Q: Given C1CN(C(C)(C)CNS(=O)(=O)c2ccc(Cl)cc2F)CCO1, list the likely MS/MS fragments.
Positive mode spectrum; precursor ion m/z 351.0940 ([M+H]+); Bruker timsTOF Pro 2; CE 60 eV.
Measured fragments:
strong (>30%): 116.9910 128.9909 144.9860
medium (5-30%): 88.0769 108.9848 148.9632 156.9969 176.9578 192.9533
weak (<5%): 70.0665 74.0165 93.0144
Collision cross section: 174.5
